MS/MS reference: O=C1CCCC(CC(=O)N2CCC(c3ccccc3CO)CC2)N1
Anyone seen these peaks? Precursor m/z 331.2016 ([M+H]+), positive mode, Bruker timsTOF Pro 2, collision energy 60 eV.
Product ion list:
70.0650 : 12 C4H8N+, 82.0639 : 7 C5H8N+, 91.0542 : 11 C7H7+, 98.0602 : 100 C5H8NO+, 108.0817 : 6 C7H10N+, 115.0527 : 5 C9H7+, 117.0699 : 12 C9H9+, 128.0625 : 6 C10H8+, 129.0691 : 11 C10H9+, 131.0870 : 11 C10H11+, 145.1001 : 5 C11H13+, 174.1280 : 89 C12H16N+
